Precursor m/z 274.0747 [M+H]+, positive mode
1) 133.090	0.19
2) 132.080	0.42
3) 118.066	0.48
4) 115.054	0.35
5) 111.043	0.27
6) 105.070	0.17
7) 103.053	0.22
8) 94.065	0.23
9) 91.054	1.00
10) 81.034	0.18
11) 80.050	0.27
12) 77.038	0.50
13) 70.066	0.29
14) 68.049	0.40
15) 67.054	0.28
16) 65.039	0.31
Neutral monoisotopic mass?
273.0671
Formula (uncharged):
C11H15NO5S
What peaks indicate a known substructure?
70.066 = pyrrolinium (proline/pyrrolidine immonium)
Known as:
1-[(2,5-dimethylfuran-3-yl)sulfonyl]pyrrolidine-3-carboxylic acid
Give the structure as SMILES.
Cc1cc(S(=O)(=O)N2CCC(C(=O)O)C2)c(C)o1
Instrument:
Bruker timsTOF Pro 2
Which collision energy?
60 eV
Collision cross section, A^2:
154.2
